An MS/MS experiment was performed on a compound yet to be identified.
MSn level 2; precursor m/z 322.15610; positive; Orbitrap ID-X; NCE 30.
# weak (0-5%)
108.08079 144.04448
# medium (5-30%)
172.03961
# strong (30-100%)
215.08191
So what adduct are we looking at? [M+H]+. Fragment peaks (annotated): 215.08191 C12H11N2O2+; 172.03961 C10H6NO2+. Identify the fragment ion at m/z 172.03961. C10H6NO2+. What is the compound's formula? C19H19N3O2. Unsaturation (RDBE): 12. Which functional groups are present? amide; aniline nitrogen; benzene ring; pyridine. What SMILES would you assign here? CN(CCNC(=O)c1cc(=O)[nH]c2ccccc12)c1ccccc1.
